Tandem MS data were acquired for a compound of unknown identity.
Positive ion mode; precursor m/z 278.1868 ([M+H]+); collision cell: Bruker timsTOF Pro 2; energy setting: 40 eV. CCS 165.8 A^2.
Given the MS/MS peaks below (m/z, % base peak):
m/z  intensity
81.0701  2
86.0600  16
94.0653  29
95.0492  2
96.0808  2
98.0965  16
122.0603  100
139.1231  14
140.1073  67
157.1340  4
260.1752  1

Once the [M+H]+ adduct is accounted for, M = 278.1868 - 1.0073 = 277.1795 Da.
Considering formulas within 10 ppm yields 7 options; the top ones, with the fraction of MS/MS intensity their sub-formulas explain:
C8H23N9S -0.7 ppm, 25%
C15H23N3O2 +1.8 ppm, 100%
C12H24FN3O3 -2.3 ppm, 48%
C13H28NO3P -4.2 ppm, 41%
C8H20FN9O +7.4 ppm, 60%
The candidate C15H23N3O2 wins on explained fragment intensity; error +1.8 ppm, RDBE 6.
Product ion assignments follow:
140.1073 C8H14NO+, loss of C7H10N2O
122.0603 C7H8NO+, loss of C8H16N2O
98.0965 C6H12N+, loss of C9H12N2O2
94.0653 C6H8N+, loss of C9H16N2O2
86.0600 C4H8NO+, loss of C11H16N2O
Fragment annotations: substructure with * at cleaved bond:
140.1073 *CCN(CC(*)(C)C)C(C)=O
122.0603 *Cc1nc(C)ccc1O
94.0653 *c1ccc(C)nc1*
Note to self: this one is CC(=O)N1CCN(Cc2nc(C)ccc2O)C(C)(C)C1, C15H23N3O2.
